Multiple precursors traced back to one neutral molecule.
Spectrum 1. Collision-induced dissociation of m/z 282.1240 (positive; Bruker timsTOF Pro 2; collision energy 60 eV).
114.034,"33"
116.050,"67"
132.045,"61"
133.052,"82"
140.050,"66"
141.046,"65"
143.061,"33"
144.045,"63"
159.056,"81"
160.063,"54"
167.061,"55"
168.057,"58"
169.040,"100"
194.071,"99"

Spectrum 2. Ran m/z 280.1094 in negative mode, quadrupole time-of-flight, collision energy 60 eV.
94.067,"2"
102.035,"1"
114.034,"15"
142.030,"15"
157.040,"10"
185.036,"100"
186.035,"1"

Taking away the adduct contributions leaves 281.1167 from 282.1240 as [M+H]+; 281.1167 from 280.1094 as [M-H]-.
1. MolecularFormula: C16H15N3O2
2. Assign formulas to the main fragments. from the [M+H]+ precursor, 194.071 C12H8N3+; 169.040 C10H5N2O+; 159.056 C9H7N2O+; 141.046 C9H5N2+; 116.050 C8H6N+
3. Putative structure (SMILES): CC1CC(C#N)(C(=O)Nc2ccc3cc[nH]c(=O)c3c2)C1
